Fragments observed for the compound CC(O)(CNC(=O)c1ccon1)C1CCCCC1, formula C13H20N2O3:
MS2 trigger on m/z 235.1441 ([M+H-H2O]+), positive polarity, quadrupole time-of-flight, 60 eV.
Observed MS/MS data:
above 30% of base peak: 96.0081 [C4H2NO2+] | 5-30%: 77.0383	79.0541 [C6H7+]	81.0696 [C6H9+] | below 5%: 67.0552 [C5H7+]
